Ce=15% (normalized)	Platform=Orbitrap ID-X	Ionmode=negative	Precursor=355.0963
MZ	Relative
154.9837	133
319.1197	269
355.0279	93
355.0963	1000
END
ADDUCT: [M+Cl]-
FORMULA: C18H16N4O2
GROUPS: amide; benzene ring
SMILES: NC(=O)c1cccc(CCNC(=O)c2ccc3nccnc3c2)c1
NAME: N-[2-(3-carbamoylphenyl)ethyl]quinoxaline-6-carboxamide
